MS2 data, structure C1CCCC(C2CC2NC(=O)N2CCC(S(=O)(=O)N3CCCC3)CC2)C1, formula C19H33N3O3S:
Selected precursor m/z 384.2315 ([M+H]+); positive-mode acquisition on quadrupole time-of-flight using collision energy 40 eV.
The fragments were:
BEGIN PEAKS
[181.1338] 30
[166.1231] 21
[148.0436] 45
[134.0277] 81
[118.0327] 34
[110.0607] 60
[98.0608] 1000
[84.0816] 62
[70.0660] 25
END PEAKS
CCS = 195.7
